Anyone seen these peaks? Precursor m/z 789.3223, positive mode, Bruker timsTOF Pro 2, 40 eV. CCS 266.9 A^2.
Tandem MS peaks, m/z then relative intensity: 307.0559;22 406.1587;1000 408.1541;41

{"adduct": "[2M+Na]+", "neutral_mass": "383.1679", "formula": "C18H26FN3O3S", "precursor_ion": "C36H52F2N6NaO6S2+", "smiles": "O=C(c1ccccc1F)N1CCC(NS(=O)(=O)N2CCCCCC2)CC1"}
